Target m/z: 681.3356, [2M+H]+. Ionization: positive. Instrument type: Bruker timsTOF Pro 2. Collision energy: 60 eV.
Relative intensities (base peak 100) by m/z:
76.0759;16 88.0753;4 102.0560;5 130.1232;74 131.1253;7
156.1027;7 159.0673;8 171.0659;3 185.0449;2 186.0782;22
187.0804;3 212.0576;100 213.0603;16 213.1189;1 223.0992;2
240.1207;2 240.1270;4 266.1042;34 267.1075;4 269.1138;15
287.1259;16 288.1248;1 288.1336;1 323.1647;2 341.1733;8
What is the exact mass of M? 340.1648. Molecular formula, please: C17H20N6O2. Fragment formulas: 287.1259 C13H15N6O2+; 269.1138 C13H13N6O+; 266.1042 C14H12N5O+; 212.0576 C10H6N5O+; 186.0782 C9H8N5+; 159.0673 C8H7N4+; 130.1232 C7H16NO+; 76.0759 C3H10NO+. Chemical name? 1-[1-(3-cyanopyridin-2-yl)-1H-pyrazol-4-yl]-3-cyclobutyl-3-(3-hydroxypropyl)urea. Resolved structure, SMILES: N#Cc1cccnc1-n1cc(NC(=O)N(CCCO)C2CCC2)cn1.
